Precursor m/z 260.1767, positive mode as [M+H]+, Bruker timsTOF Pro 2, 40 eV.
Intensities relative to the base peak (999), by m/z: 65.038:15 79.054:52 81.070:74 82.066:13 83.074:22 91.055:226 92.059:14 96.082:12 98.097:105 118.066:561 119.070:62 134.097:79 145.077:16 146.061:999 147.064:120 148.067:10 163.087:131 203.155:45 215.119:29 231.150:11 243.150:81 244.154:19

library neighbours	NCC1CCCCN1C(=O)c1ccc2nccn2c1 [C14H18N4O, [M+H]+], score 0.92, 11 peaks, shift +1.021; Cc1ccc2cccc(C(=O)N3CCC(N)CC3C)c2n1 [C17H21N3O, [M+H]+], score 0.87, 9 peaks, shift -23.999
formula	C15H21N3O
precursor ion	C15H22N3O+
groups	amide, secondary amine, pyridine, pyrrolidine
smiles	CC1(C)NCCC1NC(=O)c1ccnc(C2CC2)c1
name	2-cyclopropyl-N-(2,2-dimethylpyrrolidin-3-yl)pyridine-4-carboxamide
